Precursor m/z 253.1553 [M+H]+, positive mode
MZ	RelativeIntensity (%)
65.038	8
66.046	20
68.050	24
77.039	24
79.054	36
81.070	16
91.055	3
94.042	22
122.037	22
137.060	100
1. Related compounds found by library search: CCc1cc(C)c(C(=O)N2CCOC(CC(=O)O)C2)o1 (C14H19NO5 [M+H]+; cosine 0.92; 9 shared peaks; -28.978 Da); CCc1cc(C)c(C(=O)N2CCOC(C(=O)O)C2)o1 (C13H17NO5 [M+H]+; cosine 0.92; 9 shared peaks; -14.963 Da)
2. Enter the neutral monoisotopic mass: 252.1474
3. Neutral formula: C13H20N2O3
4. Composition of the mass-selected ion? C13H21N2O3+
5. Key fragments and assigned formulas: 137.060 C8H9O2+, 79.054 C6H7+, 77.039 C6H5+
6. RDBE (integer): 5
7. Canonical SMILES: COC1CNCC1NC(=O)c1oc(CC)cc1C
8. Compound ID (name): 5-ethyl-N-(4-methoxypyrrolidin-3-yl)-3-methylfuran-2-carboxamide
9. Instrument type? Bruker timsTOF Pro 2
10. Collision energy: 60 eV
11. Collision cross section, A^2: 163.9
